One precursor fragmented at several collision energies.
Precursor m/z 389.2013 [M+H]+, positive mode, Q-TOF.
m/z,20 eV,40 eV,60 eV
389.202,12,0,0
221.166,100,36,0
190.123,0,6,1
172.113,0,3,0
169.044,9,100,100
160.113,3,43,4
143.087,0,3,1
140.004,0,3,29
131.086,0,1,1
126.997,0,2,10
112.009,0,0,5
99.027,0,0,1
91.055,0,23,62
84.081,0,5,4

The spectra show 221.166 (C13H21N2O+) as the strongest signal at low energy, with 169.044 (C7H9N2OS+) taking its place at high energy.
fragments: 221.166 C13H21N2O+, 169.044 C7H9N2OS+, 160.113 C11H14N+, 140.004 C5H4N2OS+, 126.997 C4H3N2OS+, 91.055 C7H7+
formula: C20H28N4O2S
smiles: CCCc1cnc(NC(=O)N(C)CC2(O)CCN(Cc3ccccc3)C2)s1
